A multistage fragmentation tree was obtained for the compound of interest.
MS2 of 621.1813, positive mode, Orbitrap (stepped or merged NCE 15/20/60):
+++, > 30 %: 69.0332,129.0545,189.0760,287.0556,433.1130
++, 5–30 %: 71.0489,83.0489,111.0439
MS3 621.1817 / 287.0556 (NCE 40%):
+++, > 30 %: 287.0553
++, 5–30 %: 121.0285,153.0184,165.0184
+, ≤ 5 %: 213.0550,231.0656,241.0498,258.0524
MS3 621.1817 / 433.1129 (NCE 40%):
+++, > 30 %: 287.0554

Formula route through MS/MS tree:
C29H33O15+, minus C14H22O9 gives C15H11O6+
C29H33O15+, minus C8H12O5 gives C21H21O10+
- PRECURSOR_TYPE: [M+H]+
- What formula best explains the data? C29H32O15
- Class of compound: Flavonoid glycosides
- Pathway, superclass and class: Shikimates and Phenylpropanoids; Flavonoids; Flavonols
- Can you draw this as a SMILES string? CC(=O)OC1C(C)OC(Oc2c(-c3ccc(O)cc3)oc3cc(OC4OC(C)C(O)C(O)C4O)cc(O)c3c2=O)C(O)C1O
